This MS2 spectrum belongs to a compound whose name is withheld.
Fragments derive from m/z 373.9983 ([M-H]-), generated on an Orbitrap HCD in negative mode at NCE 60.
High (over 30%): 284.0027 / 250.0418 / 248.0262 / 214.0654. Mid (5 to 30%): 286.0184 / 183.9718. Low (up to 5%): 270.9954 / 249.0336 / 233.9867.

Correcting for [M-H]-, the parent compound comes out at 373.9983 + 1.0073 = 375.0056 Da.
Tolerance 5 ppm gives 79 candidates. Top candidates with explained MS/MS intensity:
C10H15Cl2N3O6S -0.8 ppm, 100%
C19H12Cl2FNS +1.1 ppm, 100%
C8H9Cl2F2N7O4 -1.4 ppm, 100%
C18H11Cl2NO4 -2.5 ppm, 98%
Tied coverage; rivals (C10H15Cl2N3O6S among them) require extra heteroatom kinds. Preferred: C18H11Cl2NO4, -2.5 ppm, RDBE 13.
Here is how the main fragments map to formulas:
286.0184 C16H10Cl2N-, loss of C2O4
284.0027 C16H8Cl2N-, loss of C2H2O4
250.0418 C16H9ClN-, loss of C2HClO4
248.0262 C16H7ClN-, loss of C2H3ClO4
183.9718 C8H4Cl2N-, loss of C10H6O4
Substructures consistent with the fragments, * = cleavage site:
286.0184 *C(=Cc1c(*)[nH]c2cc(Cl)cc(Cl)c12)c1ccccc1
284.0027 *C(=Cc1c(*)[nH]c2cc(Cl)cc(Cl)c12)c1ccccc1
183.9718 *c1[nH]c2cc(Cl)cc(Cl)c2c1*
The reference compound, O=C(O)C(=Cc1c(C(=O)O)[nH]c2cc(Cl)cc(Cl)c12)c1ccccc1, has the formula C18H11Cl2NO4.
